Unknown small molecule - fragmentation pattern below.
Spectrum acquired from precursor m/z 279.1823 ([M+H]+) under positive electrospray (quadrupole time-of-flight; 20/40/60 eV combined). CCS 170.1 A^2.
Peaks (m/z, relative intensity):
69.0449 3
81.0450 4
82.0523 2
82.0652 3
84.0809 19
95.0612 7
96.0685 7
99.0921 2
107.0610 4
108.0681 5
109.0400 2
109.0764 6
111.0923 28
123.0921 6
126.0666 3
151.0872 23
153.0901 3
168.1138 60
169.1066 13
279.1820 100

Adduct [M+H]+ -> M = 279.1823 - 1.0073 = 278.1750 Da
Candidates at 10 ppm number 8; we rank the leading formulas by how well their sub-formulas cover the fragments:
C14H22N4O2 +2.7 ppm, 93%
C12H27N2O3P -3.3 ppm, 62%
C9H23ClN8 +5.8 ppm, 46%
Selected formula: C14H22N4O2 (error +2.7 ppm, RDBE 6).
Given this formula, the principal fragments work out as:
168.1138 C8H14N3O+, loss of C6H9NO
151.0872 C8H11N2O+, loss of C6H12N2O
123.0921 C7H11N2+, loss of C7H12N2O2
111.0923 C6H11N2+, loss of C8H12N2O2
96.0685 C5H8N2+, loss of C9H15N2O2
95.0612 C5H7N2+, loss of C9H16N2O2
84.0809 C5H10N+, loss of C9H13N3O2
Q: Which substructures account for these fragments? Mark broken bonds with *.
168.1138 *NC(=O)Cn1ccnc1C(C)C
151.0872 *C(=O)Cn1ccnc1C(C)C
123.0921 *Cn1ccnc1C(C)C
111.0923 *n1ccnc1C(C)C
The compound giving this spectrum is N-(2-oxoazepan-3-yl)-2-[2-(propan-2-yl)-1H-imidazol-1-yl]acetamide, C14H22N4O2, SMILES CC(C)c1nccn1CC(=O)NC1CCCCNC1=O.
